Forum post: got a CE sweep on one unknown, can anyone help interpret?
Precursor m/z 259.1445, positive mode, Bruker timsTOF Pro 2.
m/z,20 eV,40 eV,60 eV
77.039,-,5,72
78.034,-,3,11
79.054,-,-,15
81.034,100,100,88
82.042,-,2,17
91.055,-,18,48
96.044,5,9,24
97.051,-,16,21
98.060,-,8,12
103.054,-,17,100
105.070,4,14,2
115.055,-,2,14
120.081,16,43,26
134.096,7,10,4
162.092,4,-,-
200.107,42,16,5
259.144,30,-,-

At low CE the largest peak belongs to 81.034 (C5H5O+); by high CE, 103.054 (C8H7+) is largest.
ADDUCT	[M+H]+
FORMULA	C15H18N2O2
SMILES	CN(Cc1ccco1)C(=O)C(N)Cc1ccccc1
